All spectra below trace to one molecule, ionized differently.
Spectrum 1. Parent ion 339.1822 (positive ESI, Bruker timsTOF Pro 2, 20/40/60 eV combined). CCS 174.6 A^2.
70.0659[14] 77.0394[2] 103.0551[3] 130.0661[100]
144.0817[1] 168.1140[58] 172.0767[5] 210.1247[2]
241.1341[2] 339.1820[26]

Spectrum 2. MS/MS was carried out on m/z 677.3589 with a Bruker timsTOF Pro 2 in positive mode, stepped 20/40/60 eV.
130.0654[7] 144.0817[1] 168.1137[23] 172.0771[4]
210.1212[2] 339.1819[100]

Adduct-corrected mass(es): 338.1749 from 339.1822 as [M+H]+, 338.1758 from 677.3589 as [2M+H]+.
What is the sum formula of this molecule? C19H22N4O2
Fragment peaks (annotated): from the [2M+H]+ precursor, 339.1819 C19H23N4O2+; 172.0771 C11H10NO+; 168.1137 C8H14N3O+; 130.0654 C9H8N+
Structural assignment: CCc1nc(C2CCCN2C(=O)CCc2c[nH]c3ccccc23)no1
